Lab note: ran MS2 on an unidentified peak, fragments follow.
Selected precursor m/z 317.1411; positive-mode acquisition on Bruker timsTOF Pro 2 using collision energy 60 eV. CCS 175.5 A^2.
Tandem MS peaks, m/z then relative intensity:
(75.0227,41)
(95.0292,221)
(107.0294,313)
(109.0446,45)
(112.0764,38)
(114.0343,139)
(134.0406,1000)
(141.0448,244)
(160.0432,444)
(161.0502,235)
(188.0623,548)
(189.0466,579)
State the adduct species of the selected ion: [M+H]+. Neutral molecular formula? C16H17FN4O2. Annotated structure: CC1(C)C(=O)NCCN1C(=O)c1ccn(-c2ccc(F)cc2)n1. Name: 4-[1-(4-fluorophenyl)-1H-pyrazole-3-carbonyl]-3,3-dimethylpiperazin-2-one.
